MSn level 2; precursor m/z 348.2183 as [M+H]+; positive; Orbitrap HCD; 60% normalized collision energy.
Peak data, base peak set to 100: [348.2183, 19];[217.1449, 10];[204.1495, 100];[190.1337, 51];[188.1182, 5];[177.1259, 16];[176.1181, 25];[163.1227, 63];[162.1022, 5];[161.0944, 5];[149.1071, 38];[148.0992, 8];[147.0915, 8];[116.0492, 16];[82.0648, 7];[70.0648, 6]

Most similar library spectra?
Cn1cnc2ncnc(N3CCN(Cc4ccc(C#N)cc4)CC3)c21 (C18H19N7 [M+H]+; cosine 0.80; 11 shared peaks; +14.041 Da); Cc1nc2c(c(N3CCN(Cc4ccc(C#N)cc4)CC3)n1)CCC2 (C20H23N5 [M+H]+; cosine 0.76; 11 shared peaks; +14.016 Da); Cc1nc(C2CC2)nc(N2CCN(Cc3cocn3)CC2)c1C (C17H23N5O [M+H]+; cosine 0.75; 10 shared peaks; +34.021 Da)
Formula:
C21H25N5
Tentative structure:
Cc1nc(C2CC2)nc(N2CCN(Cc3ccc(C#N)cc3)CC2)c1C
